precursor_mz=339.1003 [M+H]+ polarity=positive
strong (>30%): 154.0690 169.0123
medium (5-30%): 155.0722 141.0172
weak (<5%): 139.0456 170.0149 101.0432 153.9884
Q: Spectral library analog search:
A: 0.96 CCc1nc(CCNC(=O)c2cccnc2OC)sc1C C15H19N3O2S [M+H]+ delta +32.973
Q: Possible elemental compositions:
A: C16H19FN2OS2 (+2.2 ppm), C14H21F2O3PS (+3.9 ppm), C15H15FN2O6 (+4.8 ppm), C12H19ClF4O4 (+6.6 ppm); 91 CHNOPSFCl formulas within 10 ppm
Q: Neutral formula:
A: C16H19FN2OS2
Q: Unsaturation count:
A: 8
Q: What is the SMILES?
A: CCc1nc(CCNC(=O)c2c(F)cccc2SC)sc1C
Q: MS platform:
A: Bruker timsTOF Pro 2
Q: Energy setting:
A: 40 eV
Q: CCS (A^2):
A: 176.4
